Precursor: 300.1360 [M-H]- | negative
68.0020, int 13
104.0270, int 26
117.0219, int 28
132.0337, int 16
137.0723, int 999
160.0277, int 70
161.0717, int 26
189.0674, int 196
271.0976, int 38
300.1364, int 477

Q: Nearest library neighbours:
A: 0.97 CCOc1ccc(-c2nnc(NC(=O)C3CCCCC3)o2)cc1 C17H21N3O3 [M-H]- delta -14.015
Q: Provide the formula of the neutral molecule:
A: C16H19N3O3
Q: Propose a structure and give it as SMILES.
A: CCOc1ccc(-c2nnc(NC(=O)C3CCCC3)o2)cc1
Q: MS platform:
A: Bruker timsTOF Pro 2
Q: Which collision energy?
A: 20/40/60 eV combined
Q: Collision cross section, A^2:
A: 184.9
